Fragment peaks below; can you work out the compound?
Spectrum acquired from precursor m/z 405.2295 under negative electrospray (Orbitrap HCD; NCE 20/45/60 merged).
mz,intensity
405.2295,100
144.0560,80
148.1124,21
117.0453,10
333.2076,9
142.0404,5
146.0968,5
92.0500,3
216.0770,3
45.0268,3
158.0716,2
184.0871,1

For [M-H]- the neutral molecule weighs 405.2295 + 1.0073 = 406.2368.
At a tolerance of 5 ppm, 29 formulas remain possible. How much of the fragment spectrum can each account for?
C24H30N4O2 -0.2 ppm, 98%
C19H31ClN8 +1.9 ppm, 89%
C17H30N10S -1.9 ppm, 92%
C21H31FN4O3 -3.1 ppm, 98%
C17H27FN10O +3.6 ppm, 89%
Equal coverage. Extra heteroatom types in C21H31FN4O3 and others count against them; C24H30N4O2 stands (-0.2 ppm, RDBE 12).
My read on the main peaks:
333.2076 C21H25N4-, loss of C3H4O2
216.0770 C11H10N3O2-, loss of C13H19N
148.1124 C10H14N-, loss of C14H15N3O2
146.0968 C10H12N-, loss of C14H17N3O2
144.0560 C8H6N3-, loss of C16H23NO2
142.0404 C8H4N3-, loss of C16H25NO2
92.0500 C6H6N-, loss of C18H23N3O2
Fragment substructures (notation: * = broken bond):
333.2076 *c1nc(NCCCN(CCCC)c2ccccc2)c2ccccc2n1
216.0770 *Nc1nc(C(=O)OCC)nc2ccccc12
148.1124 *N(CCCC)c1ccccc1
146.0968 *N(CCCC)c1ccccc1
Confirmed: CCCCN(CCCNc1nc(C(=O)OCC)nc2ccccc12)c1ccccc1 (C24H30N4O2).
